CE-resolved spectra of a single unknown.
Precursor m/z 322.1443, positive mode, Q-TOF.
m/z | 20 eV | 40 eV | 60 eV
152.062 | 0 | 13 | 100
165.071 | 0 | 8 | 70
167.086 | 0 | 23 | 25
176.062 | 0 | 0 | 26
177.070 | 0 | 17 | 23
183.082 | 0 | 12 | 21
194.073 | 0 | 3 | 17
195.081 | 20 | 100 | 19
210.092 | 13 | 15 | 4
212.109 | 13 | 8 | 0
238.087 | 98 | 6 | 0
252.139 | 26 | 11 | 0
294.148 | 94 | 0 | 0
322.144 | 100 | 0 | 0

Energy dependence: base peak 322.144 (C20H20NO3+) at low CE -> 152.062 (C12H8+) at high CE.
In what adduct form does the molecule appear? [M+H-H2O]+
State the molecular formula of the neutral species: C20H21NO4
Structure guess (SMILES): CC(C)(CC(=O)Nc1cccc(-c2ccc3c(c2)CCO3)c1)C(=O)O
